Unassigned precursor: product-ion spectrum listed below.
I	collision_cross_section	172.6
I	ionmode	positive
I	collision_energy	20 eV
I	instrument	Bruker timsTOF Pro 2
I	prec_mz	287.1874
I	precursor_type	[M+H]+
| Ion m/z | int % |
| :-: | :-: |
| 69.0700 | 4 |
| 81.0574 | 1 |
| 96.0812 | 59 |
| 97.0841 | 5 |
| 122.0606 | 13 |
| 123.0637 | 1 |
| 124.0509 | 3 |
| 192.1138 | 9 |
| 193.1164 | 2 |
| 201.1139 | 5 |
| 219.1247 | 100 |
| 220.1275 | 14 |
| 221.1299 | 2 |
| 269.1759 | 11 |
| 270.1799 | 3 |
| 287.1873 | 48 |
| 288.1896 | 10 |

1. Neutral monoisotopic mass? 286.1794
2. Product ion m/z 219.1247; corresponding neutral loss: C5H8
3. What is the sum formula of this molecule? C16H22N4O
4. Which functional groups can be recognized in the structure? amide; pyrazole
5. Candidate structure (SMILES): Cc1cc(NC(=O)c2ccc(C)n2C)nn1C(C)C1CC1
